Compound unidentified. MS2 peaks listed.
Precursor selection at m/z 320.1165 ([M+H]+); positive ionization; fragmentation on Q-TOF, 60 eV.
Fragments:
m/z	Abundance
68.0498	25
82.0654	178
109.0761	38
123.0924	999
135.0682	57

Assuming [M+H]+, what neutral mass results? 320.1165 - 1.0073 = 319.1092 Da.
Taking C16H18ClN3O2 from the 56 candidates at 10 ppm (+1.5 ppm error, RDBE 9).
Fragments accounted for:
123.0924 C7H11N2+, loss of C9H8ClNO2
109.0761 C6H9N2+, loss of C10H10ClNO2
Fragment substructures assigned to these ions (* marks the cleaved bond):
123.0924 *Cc1c(C)nn(C)c1C
109.0761 *c1c(C)nn(C)c1C
Identified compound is N-(5-chloro-2,3-dihydro-1-benzofuran-7-yl)-2-(1,3,5-trimethyl-1H-pyrazol-4-yl)acetamide; C16H18ClN3O2; Cc1nn(C)c(C)c1CC(=O)Nc1cc(Cl)cc2c1OCC2
